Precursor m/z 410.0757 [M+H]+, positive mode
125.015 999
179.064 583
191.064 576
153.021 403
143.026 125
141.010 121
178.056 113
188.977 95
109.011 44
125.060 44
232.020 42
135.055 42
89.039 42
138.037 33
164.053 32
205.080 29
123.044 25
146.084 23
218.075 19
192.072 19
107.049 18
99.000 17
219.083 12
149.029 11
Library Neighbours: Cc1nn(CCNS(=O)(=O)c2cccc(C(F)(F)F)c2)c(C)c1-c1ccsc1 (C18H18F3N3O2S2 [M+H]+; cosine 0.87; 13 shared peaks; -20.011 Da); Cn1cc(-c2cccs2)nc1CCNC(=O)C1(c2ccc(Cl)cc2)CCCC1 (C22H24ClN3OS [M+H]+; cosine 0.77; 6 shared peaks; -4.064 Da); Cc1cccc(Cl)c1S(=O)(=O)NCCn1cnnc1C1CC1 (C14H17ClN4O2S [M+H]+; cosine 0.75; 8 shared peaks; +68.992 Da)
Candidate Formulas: C18H20ClN3O2S2 (-0.3 ppm), C13H20ClF4N3OS2 (+2.9 ppm), C17H16ClF4NO4 (-4.8 ppm); 112 CHNOPSFCl formulas within 5 ppm
Formula: C18H20ClN3O2S2
Rdbe: 10
Smiles: S(=O)(=O)(NCCn1nc(C)c(-c2ccsc2)c1C)c1cccc(Cl)c1C
Instrument: Orbitrap ID-X
Collision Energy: 60% (normalized)
